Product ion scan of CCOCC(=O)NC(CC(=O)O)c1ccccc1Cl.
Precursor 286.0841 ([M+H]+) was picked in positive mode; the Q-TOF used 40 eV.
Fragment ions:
idx	Peak m/z	norm. int. %
1	77.0381	40
2	101.0389	7
3	102.0466	12
4	103.0541	4
5	104.0712	4
6	113.0154	40
7	125.0151	21
8	137.0155	49
9	140.0259	4
10	141.0105	100
11	152.0263	7
12	154.0411	2
13	164.0263	11
14	165.0105	32
CCS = 159.8
